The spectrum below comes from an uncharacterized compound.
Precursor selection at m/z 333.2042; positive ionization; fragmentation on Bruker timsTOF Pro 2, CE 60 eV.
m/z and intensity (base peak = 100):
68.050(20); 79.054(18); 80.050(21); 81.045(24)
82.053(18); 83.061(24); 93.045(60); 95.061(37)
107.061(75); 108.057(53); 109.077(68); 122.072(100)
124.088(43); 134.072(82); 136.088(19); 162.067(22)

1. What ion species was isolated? [M+H]+
2. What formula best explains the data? C16H24N6O2
3. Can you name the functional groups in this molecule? amide; alcohol; pyrrolidine; pyrazole
4. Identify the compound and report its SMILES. Cc1c(C(=O)N2CCCC2(C)CCCO)nnn1-c1ccn(C)n1
5. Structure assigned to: 3-{2-methyl-1-[5-methyl-1-(1-methyl-1H-pyrazol-3-yl)-1H-1,2,3-triazole-4-carbonyl]pyrrolidin-2-yl}propan-1-ol
